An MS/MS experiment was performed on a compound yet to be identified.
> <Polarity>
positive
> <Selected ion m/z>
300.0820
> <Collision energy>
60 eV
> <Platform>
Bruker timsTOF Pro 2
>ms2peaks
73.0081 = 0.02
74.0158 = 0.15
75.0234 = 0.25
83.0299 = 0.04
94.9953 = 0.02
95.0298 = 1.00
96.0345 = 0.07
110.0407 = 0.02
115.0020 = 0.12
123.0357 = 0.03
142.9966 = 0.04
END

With [M+H]+ as the ion type, we get M = 300.0820 - 1.0073 = 299.0747.
Of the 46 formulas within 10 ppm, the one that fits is C12H14FN3O3S (+2.5 ppm, RDBE 7).
Fragment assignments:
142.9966 C6H4FOS+, loss of C6H11N3O2
115.0020 C5H4FS+, loss of C7H11N3O3
95.0298 C6H4F+, loss of C6H11N3O3S
75.0234 C6H3+, loss of C6H12FN3O3S
Confirmed: CC(C)(C)c1nc(NS(=O)(=O)c2cccc(F)c2)no1 (C12H14FN3O3S).
